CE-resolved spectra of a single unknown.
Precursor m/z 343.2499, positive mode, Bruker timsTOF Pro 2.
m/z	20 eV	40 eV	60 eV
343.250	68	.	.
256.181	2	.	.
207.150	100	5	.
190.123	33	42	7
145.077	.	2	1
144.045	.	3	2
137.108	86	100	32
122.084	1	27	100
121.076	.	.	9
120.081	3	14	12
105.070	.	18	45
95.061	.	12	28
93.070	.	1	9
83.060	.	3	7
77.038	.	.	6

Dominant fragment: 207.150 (C12H19N2O+) at low energy, 122.084 (C7H10N2+) at high energy.
1. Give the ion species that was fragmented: [M+H]+
2. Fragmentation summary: 207.150 C12H19N2O+; 190.123 C12H16NO+; 137.108 C8H13N2+; 122.084 C7H10N2+; 120.081 C8H10N+; 105.070 C8H9+; 95.061 C5H7N2+
3. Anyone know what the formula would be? C20H30N4O
4. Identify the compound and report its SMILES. CC(C)(C)c1n[nH]cc1CNCc1ccccc1CN1CCOCC1
